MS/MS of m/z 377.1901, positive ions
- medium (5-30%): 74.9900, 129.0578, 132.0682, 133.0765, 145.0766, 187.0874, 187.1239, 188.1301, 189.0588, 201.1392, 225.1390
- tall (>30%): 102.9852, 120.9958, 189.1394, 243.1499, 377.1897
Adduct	[M+H]+
Neutral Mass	376.1821
Candidate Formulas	C10H24ClF3N10 (+0.6 ppm), C20H28N2O3S (+2.0 ppm), C11H25N10O3P (-5.4 ppm), C11H27F2N6O4P (+7.6 ppm); 76 CHNOPSFCl formulas within 10 ppm
Formula	C20H28N2O3S
Precursor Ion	C20H29N2O3S+
Smiles	CC(C)Cn1ccc2cc(NC(=O)CCS(=O)(=O)C3CCCC3)ccc21
Name	3-(cyclopentanesulfonyl)-N-[1-(2-methylpropyl)-1H-indol-5-yl]propanamide
Instrument	Bruker timsTOF Pro 2
Collision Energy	20/40/60 eV combined
Ccs	199.4
